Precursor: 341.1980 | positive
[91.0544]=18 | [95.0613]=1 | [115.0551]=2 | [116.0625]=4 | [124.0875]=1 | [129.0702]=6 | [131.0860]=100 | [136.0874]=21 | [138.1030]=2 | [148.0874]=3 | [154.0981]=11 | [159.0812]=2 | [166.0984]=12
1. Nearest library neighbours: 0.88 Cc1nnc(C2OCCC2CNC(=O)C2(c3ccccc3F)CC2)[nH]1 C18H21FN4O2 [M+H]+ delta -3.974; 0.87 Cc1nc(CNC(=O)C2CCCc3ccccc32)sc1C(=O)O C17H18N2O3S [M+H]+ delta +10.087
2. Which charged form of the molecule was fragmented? [M+H]+
3. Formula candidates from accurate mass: C16H25FN4O3 (-1.0 ppm), C19H24N4O2 (+2.3 ppm), C14H25ClN8 (+4.9 ppm), C14H22F2N8 (-8.3 ppm); 37 CHNOPSFCl formulas within 10 ppm
4. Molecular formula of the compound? C19H24N4O2
5. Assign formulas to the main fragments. 166.0984 C8H12N3O+, 154.0981 C7H12N3O+, 136.0874 C7H10N3+, 131.0860 C10H11+, 91.0544 C7H7+
6. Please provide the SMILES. Cc1nnc(C2OCCC2CNC(=O)C2(c3ccccc3C)CC2)[nH]1
7. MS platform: Bruker timsTOF Pro 2
8. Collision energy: 40 eV
9. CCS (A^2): 184.2
